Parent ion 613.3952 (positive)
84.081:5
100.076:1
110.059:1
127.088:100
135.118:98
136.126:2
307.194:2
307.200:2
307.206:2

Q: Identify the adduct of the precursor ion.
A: [2M+H]+
Q: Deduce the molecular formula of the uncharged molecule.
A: C17H26N2O3
Q: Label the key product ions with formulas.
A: 135.118 C10H15+, 127.088 C6H11N2O+, 84.081 C5H10N+
Q: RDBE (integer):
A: 6
Q: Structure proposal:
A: NC(=O)N1CCCC1COC(=O)C12CC3CC(CC(C3)C1)C2
Q: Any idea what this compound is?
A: (1-carbamoylpyrrolidin-2-yl)methyl adamantane-1-carboxylate
Q: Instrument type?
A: Bruker timsTOF Pro 2
Q: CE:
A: 60 eV
Q: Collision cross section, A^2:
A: 257.9
